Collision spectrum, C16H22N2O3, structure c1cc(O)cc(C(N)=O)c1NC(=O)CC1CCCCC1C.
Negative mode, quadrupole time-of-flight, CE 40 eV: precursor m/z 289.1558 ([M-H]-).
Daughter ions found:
strong (>30%): 133.0409 [C7H5N2O-]
medium (5-30%): 107.0385 [C6H5NO-] 108.0458 [C6H6NO-] 132.0334 [C7H4N2O-] 151.0513 [C7H7N2O2-] 246.1502 [C15H20NO2-] 271.1455 [C16H19N2O2-]
weak (<5%): 174.0428 [C9H6N2O2-]
Ion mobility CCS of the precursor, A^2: 174.0
